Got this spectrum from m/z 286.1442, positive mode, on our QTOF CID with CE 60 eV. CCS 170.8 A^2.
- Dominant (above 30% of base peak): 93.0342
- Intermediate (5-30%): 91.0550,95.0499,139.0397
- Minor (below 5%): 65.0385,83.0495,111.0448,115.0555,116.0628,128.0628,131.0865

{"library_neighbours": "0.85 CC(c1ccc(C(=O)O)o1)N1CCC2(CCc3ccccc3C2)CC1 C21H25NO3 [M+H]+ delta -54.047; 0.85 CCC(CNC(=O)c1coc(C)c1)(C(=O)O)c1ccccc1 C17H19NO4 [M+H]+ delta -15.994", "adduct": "[M+H]+", "neutral_mass": "285.1365", "candidate_formulas": "C17H19NO3 (+1.5 ppm), C11H25Cl2N3O (-1.9 ppm), C15H16FN5 (-7.2 ppm), C9H24ClN5OS (-7.3 ppm), C10H24FN3OS2 (+8.6 ppm); 24 CHNOPSFCl formulas within 10 ppm", "formula": "C17H19NO3", "diagnostic_ions": "91.0550 = benzyl/tropylium", "name": "5-[1-(3-phenylpyrrolidin-1-yl)ethyl]furan-2-carboxylic acid", "smiles": "c1ccccc1C1CCN(C(C)c2ccc(C(=O)O)o2)C1"}
